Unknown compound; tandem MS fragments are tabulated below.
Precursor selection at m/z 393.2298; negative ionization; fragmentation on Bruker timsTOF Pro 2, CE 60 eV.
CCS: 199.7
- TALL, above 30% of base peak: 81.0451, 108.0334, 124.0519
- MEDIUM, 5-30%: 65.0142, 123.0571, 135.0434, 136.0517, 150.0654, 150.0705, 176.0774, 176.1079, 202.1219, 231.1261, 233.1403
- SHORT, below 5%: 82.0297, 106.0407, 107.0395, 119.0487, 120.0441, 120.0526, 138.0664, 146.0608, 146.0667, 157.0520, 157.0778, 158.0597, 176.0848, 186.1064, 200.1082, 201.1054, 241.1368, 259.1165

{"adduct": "[M-H]-", "neutral_mass": "394.2369", "formula": "C23H30N4O2", "name": "2-(4-butylbenzoyl)-7-(3-methyl-1H-pyrazole-5-carbonyl)-2,7-diazaspiro[4.4]nonane", "smiles": "CCCCc1ccc(C(=O)N2CCC3(CCN(C(=O)c4cc(C)n[nH]4)C3)C2)cc1"}
